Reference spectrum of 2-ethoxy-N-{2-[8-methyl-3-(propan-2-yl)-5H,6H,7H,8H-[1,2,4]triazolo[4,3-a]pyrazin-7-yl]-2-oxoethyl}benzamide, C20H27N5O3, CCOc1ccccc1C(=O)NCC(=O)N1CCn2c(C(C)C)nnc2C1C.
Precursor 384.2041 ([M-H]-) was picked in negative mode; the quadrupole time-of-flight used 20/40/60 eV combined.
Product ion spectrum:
247.1090 / 100; 219.0775 / 42; 179.1296 / 29; 162.0550 / 3; 136.0911 / 3; 136.0869 / 15; 132.0456 / 4; 125.0369 / 4
